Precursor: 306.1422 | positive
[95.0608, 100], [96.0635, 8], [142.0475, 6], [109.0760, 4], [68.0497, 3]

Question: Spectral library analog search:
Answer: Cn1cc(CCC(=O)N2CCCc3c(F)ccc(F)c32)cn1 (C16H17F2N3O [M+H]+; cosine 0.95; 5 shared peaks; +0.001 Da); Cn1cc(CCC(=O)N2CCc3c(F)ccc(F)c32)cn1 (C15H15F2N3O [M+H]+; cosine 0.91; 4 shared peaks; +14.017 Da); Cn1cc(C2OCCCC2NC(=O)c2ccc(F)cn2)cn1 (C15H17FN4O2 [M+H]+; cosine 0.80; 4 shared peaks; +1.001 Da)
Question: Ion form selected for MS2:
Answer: [M+H]+
Question: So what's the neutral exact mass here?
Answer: 305.1340
Question: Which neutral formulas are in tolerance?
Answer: C11H23N5OS2 (+1.7 ppm), C16H17F2N3O (+3.1 ppm), C11H23F3NO3P (-6.0 ppm), C12H23ClF3NO2 (-6.6 ppm), C12H24N3O2PS (+7.3 ppm); 25 CHNOPSFCl formulas within 10 ppm
Question: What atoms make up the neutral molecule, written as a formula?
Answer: C16H17F2N3O
Question: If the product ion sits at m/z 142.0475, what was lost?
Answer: C9H12N2O
Question: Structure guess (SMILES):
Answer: Cn1cc(CCC(=O)N2CCCc3cc(F)cc(F)c32)cn1
Question: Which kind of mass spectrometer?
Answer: Bruker timsTOF Pro 2
Question: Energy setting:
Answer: 60 eV
Question: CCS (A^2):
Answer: 174.3
